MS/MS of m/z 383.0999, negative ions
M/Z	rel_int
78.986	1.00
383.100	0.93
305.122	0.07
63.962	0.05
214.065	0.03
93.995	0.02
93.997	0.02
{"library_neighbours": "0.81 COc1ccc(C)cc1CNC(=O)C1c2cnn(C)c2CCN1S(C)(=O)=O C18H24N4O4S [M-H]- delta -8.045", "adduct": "[M-H]-", "neutral_mass": "384.1068", "formula": "C16H18F2N4O3S", "fragments": "305.122 C15H15F2N4O-; 78.986 CH3O2S-; 63.962 O2S-", "smiles": "Cn1ncc2c1CCN(S(C)(=O)=O)C2C(=O)NCc1cccc(F)c1F", "instrument": "Bruker timsTOF Pro 2", "collision_energy": "20 eV", "ccs": "191.2"}
